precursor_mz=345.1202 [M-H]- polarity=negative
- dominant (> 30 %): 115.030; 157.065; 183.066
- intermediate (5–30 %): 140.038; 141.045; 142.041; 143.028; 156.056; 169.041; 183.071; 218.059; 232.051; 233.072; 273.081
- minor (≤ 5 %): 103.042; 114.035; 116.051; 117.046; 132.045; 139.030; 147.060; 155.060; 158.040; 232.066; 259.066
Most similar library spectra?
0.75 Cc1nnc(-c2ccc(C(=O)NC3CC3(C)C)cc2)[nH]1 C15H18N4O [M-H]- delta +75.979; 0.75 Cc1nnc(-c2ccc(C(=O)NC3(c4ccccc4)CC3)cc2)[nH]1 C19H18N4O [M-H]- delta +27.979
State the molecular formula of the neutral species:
C17H14N8O
Annotated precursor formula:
C17H13N8O-
Suggested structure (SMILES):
Cc1nc(-c2cccc(C(=O)Nc3cccc(-c4nnn[nH]4)c3)c2)n[nH]1
Instrument:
Bruker timsTOF Pro 2
Energy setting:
60 eV
CCS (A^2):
177.3
